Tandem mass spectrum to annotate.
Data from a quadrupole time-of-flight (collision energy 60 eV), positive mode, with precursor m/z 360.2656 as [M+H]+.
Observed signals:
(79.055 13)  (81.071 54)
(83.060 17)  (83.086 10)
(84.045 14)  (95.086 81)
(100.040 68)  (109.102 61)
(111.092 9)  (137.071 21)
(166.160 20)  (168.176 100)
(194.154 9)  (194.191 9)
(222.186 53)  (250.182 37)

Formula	C21H33N3O2
Groups	amide
Smiles	O=C(CCc1nc(C2CCCC2)no1)N1CCCC2(CCCCC2)CC1
